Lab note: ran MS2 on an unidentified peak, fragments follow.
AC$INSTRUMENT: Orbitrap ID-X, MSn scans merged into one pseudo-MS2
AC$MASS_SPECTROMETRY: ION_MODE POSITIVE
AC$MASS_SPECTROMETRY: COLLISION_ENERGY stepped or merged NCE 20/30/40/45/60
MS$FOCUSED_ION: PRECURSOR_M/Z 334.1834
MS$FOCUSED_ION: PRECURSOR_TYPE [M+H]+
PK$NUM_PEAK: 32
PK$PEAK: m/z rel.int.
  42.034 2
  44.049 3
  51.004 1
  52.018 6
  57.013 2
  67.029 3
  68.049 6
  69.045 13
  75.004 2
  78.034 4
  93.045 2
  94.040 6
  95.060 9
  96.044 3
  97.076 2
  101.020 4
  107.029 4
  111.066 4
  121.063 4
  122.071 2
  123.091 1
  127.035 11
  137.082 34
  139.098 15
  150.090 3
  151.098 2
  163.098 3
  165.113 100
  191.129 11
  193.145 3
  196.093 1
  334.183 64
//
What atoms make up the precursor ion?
C17H22F2N5+
Assign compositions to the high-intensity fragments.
165.113 C8H13N4+, 139.098 C6H11N4+, 137.082 C6H9N4+
Assign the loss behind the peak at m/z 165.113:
C9H9F2N
Neutral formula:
C17H21F2N5
RDBE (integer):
9
Substructure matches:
tertiary amine; benzene ring; piperazine; pyrimidine; aryl fluoride
SMILES:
CCNc1ccnc(N2CCN(Cc3ccc(F)c(F)c3)CC2)n1
